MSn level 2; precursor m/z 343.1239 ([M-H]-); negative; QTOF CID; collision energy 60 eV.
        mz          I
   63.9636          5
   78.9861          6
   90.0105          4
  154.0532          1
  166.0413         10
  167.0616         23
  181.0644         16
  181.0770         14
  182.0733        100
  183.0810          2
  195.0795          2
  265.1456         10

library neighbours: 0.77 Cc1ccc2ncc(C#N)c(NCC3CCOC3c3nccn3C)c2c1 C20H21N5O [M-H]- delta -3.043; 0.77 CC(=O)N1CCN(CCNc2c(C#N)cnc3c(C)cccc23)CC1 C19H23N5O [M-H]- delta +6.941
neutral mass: 344.1307
candidate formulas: C13H23ClF2N2O4 (-0.8 ppm), C11H19F3N4O5 (+1.2 ppm), C17H20N4O2S (+1.4 ppm), C14H21ClF4N2O (+9.7 ppm), C13H24Cl2F2N4 (-10.0 ppm); 73 CHNOPSFCl formulas within 10 ppm
formula: C17H20N4O2S
precursor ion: C17H19N4O2S-
fragments: 265.1456 C16H17N4-, 182.0733 C11H8N3-, 181.0770 C12H9N2-, 167.0616 C11H7N2-, 166.0413 C10H4N3-, 78.9861 CH3O2S-, 63.9636 O2S-
smiles: Cc1cccc2c(NC3CCCN(S(C)(=O)=O)C3)c(C#N)cnc12
name: 4-[(1-methanesulfonylpiperidin-3-yl)amino]-8-methylquinoline-3-carbonitrile
